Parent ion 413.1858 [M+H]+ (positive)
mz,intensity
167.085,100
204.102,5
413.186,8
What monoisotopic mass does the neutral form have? 412.1787
Chemical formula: C26H24N2O3
Sum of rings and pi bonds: 16
Annotation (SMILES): O=C1OC2(CCN(C(=O)NC(c3ccccc3)c3ccccc3)CC2)c2ccccc21
Instrument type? Orbitrap ID-X
Which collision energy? NCE 20%
